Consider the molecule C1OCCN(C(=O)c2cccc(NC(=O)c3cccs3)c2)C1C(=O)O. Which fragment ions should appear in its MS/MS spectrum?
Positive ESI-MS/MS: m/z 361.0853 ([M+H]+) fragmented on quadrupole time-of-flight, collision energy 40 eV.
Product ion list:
94.0293 49 C5H4NO+
109.0112 29
110.9905 471 C5H3OS+
112.9863 23 C4HO4+
146.0241 25 C8H4NO2+
147.0259 35
159.0266 22
169.0528 220
170.0595 144 C11H8NO+
174.0385 95
184.0220 242 C11H6NS+
201.0247 90 C11H7NOS+
202.0314 210 C11H8NOS+
230.0272 999 C12H8NO2S+
232.0228 55 C11H6NO5+
